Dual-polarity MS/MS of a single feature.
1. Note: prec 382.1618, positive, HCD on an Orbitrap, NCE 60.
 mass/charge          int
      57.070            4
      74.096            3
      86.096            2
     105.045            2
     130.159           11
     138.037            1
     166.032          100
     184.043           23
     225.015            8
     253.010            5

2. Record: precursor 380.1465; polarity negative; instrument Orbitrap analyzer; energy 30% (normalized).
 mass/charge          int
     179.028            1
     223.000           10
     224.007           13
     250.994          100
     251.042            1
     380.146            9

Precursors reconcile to 381.1545 from 382.1618 as [M+H]+; 381.1538 from 380.1465 as [M-H]-.
formula: C18H27N3O2S2
fragments: from the [M-H]- precursor, 250.994 C10H7N2O2S2-, 224.007 C9H8N2OS2-, 223.000 C9H7N2OS2-
smiles: CCCCN(CCCC)C(=O)CSc1nc2sc(C)c(C)c2c(=O)[nH]1
